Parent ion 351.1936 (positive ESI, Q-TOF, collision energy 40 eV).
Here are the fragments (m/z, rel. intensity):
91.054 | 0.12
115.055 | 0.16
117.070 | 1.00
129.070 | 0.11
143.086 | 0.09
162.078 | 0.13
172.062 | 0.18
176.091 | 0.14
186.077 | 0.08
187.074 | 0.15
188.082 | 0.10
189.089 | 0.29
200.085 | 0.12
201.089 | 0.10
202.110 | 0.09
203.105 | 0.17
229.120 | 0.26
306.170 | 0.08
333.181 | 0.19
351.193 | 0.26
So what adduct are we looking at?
[M+H]+
Neutral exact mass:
350.1855
Assigned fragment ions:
333.181 C19H21N6+, 229.120 C11H13N6+, 189.089 C8H9N6+, 172.062 C8H6N5+, 117.070 C9H9+
Determine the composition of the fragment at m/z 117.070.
C9H9+
Can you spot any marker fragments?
91.054 = benzyl/tropylium
So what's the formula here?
C19H22N6O
Give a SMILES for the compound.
Nc1c(N2CCC(c3ccccc3)C(CO)C2)ncnc1-n1cccn1
